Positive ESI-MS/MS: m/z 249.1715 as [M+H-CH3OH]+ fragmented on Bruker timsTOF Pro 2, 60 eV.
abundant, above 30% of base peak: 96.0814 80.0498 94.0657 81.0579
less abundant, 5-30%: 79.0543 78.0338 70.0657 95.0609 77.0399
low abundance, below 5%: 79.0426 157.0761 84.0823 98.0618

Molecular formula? C14H24N4O2. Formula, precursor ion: C13H21N4O+. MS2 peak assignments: 96.0814 C6H10N+, 95.0609 C5H7N2+, 94.0657 C6H8N+, 81.0579 C5H7N+, 80.0498 C5H6N+, 79.0543 C6H7+, 78.0338 C5H4N+, 70.0657 C4H8N+. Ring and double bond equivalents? 5. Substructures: amide; methoxy; tertiary amine; piperidine; pyrazole. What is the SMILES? COC(C(=O)N(C)C1CCN(C)CC1)c1cnn(C)c1.
